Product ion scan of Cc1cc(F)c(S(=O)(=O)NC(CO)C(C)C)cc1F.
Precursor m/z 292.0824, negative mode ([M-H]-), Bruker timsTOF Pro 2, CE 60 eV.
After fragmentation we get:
Major (30-100%) | 107.031 [C7H4F-]
Moderate (5-30%) | 143.031 140.028 127.037 [C7H5F2-] 125.041 109.045 [C7H6F-] 87.024 [C7H3-] 77.966 [NO2S-]
Minor (0-5%) | 142.046 63.963 [O2S-]
Ion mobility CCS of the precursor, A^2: 160.9
